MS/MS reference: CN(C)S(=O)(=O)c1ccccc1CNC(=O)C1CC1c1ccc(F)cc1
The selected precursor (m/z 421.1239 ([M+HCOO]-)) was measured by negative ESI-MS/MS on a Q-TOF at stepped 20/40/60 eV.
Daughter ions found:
63.964|2
108.012|12
141.003|6
268.115|23
332.076|14
375.119|100
